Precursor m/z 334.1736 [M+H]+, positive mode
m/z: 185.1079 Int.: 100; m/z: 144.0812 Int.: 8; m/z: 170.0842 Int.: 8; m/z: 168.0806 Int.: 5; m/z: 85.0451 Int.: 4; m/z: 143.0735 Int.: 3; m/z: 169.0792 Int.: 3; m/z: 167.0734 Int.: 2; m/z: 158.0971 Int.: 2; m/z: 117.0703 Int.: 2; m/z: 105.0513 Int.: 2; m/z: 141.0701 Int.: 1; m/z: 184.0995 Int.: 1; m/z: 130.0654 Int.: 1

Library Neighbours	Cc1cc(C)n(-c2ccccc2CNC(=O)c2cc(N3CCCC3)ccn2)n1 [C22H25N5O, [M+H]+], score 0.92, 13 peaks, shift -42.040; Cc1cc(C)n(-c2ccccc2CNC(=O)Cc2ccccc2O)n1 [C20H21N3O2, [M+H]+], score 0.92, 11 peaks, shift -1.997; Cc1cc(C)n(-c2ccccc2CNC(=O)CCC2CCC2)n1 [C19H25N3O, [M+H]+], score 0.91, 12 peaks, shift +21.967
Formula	C18H21F2N3O
Smiles	Cc1cc(C)n(-c2ccccc2CNC(=O)C2CCC(F)(F)C2)n1
Instrument	Bruker timsTOF Pro 2
Collision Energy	40 eV
Ccs	176.8
